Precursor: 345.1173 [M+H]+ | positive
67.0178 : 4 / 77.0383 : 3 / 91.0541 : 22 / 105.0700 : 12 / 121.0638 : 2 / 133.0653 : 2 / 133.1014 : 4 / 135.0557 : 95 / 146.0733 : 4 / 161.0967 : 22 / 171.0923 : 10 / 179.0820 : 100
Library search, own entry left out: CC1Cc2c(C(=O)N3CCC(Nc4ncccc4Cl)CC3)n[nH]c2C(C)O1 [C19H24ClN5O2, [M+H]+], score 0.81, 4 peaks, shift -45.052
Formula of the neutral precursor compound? C14H15F3N4O3
SMILES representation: c1(C(=O)NCc2cc(C(F)(F)F)no2)n[nH]c2c1CC(C)OC2C
Instrument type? Bruker timsTOF Pro 2
Collision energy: 40 eV
CCS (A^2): 180.6
